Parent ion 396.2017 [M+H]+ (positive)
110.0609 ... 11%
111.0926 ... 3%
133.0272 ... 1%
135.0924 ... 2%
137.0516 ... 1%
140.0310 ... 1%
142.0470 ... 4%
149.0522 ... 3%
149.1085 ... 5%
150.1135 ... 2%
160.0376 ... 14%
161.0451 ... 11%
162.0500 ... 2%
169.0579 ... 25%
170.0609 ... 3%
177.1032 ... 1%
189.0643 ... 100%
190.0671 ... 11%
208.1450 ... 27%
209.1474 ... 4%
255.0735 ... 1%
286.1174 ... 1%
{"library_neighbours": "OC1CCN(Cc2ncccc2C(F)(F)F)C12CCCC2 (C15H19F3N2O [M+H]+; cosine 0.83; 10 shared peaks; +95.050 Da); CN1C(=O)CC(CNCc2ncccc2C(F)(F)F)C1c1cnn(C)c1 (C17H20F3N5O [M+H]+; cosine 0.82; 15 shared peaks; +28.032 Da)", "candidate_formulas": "C20H29NO7 (+0.1 ppm), C21H28ClF2N3 (+1.1 ppm), C19H24F3N5O (+2.9 ppm); 64 CHNOPSFCl formulas within 10 ppm", "formula": "C19H24F3N5O", "fragments": "208.1450 C11H18N3O+, 189.0643 C8H8F3N2+, 160.0376 C7H5F3N+", "groups": "lactam; secondary amine; pyridine; pyrazole; trifluoromethyl", "smiles": "Cc1nn(C)c(C)c1C1C(CNCc2ncccc2C(F)(F)F)CC(=O)N1C", "instrument": "Bruker timsTOF Pro 2", "collision_energy": "20/40/60 eV combined", "ccs": "190.0"}
